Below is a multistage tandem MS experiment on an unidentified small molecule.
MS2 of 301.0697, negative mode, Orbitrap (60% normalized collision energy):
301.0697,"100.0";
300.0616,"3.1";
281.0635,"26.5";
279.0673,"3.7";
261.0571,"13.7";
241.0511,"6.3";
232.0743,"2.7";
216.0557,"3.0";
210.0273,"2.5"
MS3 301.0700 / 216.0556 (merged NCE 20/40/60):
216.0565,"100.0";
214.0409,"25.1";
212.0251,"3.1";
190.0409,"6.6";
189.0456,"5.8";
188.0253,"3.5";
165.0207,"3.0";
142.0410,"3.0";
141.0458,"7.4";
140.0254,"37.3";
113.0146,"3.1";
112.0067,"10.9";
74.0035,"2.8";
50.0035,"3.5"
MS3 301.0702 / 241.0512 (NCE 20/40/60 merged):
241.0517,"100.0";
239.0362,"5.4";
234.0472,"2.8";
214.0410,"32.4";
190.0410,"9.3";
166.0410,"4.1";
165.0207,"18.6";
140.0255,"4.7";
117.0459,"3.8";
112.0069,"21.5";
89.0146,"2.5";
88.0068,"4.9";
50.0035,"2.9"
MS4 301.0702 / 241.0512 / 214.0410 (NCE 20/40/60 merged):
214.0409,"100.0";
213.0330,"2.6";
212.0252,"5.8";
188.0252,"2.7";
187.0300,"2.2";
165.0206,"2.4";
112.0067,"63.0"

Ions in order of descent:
C15H8F3N4-, minus CH2F3N gives C14H6N3-
C15H8F3N4-, minus F3H3 gives C15H5N4-, minus CHN gives C14H4N3-
Which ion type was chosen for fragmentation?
[M-H]-
Which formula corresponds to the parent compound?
C15H9F3N4
Annotation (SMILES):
FC(F)(F)c1nc2ccc(-c3nc4ccccc4[nH]3)cc2[nH]1
